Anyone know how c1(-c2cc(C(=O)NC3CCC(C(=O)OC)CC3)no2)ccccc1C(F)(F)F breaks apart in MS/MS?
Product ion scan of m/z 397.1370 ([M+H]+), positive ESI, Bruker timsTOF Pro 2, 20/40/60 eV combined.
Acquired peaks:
Dominant (over 30%): 81.070 [C6H9+],240.027 [C11H5F3NO2+],257.054 [C11H8F3N2O2+],365.111 [C18H16F3N2O3+]
Intermediate (5 to 30%): 109.065 [C7H9O+],141.091 [C8H13O2+],173.021,397.137 [C19H20F3N2O4+]
